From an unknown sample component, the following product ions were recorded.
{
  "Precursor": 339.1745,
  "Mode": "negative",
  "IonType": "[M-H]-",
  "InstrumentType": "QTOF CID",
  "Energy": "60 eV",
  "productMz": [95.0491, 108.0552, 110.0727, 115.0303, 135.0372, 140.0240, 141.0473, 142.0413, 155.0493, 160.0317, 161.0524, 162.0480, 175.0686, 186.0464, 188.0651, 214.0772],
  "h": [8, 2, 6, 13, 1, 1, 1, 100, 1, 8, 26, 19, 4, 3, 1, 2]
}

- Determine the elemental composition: C18H21FN6
- Give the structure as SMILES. Cc1cc(N2CCCC(Nc3ncnc4c(F)cccc34)C2)n(C)n1
- State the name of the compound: N-[1-(1,3-dimethyl-1H-pyrazol-5-yl)piperidin-3-yl]-8-fluoroquinazolin-4-amine
